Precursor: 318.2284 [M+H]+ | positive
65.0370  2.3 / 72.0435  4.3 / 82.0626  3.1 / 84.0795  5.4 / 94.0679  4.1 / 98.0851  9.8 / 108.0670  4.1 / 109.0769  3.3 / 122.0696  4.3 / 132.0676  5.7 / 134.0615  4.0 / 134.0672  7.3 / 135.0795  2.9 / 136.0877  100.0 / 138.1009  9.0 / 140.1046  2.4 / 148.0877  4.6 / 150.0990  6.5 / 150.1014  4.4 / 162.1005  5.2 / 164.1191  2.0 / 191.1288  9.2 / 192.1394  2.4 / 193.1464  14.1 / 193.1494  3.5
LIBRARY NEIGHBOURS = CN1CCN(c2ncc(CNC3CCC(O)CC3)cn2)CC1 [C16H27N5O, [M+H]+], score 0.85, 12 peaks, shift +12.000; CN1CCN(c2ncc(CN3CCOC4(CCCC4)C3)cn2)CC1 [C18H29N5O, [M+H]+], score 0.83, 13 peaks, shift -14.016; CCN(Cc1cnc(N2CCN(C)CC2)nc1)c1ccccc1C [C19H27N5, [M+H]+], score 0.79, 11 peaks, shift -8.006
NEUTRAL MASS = 317.2216
CANDIDATE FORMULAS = C17H35NS2 (+0.1 ppm), C17H27N5O (-1.4 ppm), C12H27F4N5 (+2.7 ppm), C16H32ClN3O (-7.1 ppm); 8 CHNOPSFCl formulas within 10 ppm
FORMULA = C17H27N5O
FRAGMENTS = 191.1288 C10H15N4+, 138.1009 C7H12N3+, 136.0877 C7H10N3+, 132.0676 C8H8N2+, 98.0851 C5H10N2+
SMILES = CN1CCN(c2ncc(CN3CCOCC34CCC4)cn2)CC1
NAME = 5-{[2-(4-methylpiperazin-1-yl)pyrimidin-5-yl]methyl}-8-oxa-5-azaspiro[3.5]nonane
INSTRUMENT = Bruker timsTOF Pro 2
COLLISION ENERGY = 40 eV
CCS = 212.0
